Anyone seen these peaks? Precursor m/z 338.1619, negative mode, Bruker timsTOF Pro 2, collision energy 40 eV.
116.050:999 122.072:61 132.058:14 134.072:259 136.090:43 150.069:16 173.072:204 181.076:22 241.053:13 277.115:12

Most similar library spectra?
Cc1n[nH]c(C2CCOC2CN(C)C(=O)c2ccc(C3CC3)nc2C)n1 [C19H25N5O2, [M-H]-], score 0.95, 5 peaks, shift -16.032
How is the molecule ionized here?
[M-H]-
Neutral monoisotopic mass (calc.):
339.1695
Which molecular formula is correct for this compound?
C18H21N5O2
Which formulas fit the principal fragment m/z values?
173.072 C10H9N2O-; 136.090 C7H10N3-; 134.072 C7H8N3-; 122.072 C6H8N3-; 116.050 C8H6N-
Detected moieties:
amide, nitrile, benzene ring
Compound:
3-cyano-N,4-dimethyl-N-{[(2S,3S)-3-(3-methyl-1H-1,2,4-triazol-5-yl)oxolan-2-yl]methyl}benzamide
Structural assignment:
Cc1n[nH]c(C2CCOC2CN(C)C(=O)c2ccc(C)c(C#N)c2)n1
